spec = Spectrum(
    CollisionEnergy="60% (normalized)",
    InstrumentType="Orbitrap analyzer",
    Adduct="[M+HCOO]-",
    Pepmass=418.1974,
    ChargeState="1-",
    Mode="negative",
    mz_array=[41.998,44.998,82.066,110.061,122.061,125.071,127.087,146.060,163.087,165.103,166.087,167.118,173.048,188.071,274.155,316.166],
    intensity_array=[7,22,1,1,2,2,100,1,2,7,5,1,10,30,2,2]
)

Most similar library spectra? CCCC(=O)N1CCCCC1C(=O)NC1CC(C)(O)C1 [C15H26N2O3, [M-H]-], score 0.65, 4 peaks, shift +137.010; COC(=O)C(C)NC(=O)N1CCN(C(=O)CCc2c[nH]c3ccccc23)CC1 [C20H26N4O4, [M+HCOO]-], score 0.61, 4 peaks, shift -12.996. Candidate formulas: C16H31F3NO3P (-0.5 ppm), C12H31N5O6S (-0.8 ppm), C10H25F2N9O4 (-1.5 ppm), C20H27N3O4 (-2.6 ppm); 24 CHNOPSFCl formulas within 5 ppm. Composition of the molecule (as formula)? C20H27N3O4. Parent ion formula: C21H28N3O6-. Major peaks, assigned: 188.071 C11H10NO2-; 173.048 C10H7NO2-; 165.103 C9H13N2O-; 127.087 C6H11N2O-; 41.998 CNO-. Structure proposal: CCC(=O)N1CCCCC1C(=O)NC1CC(=O)N(c2cccc(OC)c2)C1.
